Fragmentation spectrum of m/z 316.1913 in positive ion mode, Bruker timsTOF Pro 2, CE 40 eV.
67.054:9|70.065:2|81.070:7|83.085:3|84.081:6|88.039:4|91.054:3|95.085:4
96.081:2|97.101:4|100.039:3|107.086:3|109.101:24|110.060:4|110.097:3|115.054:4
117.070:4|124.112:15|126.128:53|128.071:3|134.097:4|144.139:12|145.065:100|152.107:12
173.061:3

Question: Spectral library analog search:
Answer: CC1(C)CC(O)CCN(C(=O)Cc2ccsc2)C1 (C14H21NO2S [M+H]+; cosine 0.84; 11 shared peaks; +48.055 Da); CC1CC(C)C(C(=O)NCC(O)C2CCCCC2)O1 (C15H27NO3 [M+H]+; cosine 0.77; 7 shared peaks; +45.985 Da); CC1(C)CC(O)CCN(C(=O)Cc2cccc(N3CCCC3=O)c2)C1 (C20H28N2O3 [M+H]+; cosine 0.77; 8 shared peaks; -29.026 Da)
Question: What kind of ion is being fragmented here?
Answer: [M+H]+
Question: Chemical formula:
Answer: C19H25NO3
Question: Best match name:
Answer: 1-(5-hydroxy-3,3-dimethylazepan-1-yl)-2-(6-methyl-1-benzofuran-3-yl)ethan-1-one
Question: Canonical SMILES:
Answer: Cc1ccc2c(CC(=O)N3CCC(O)CC(C)(C)C3)coc2c1
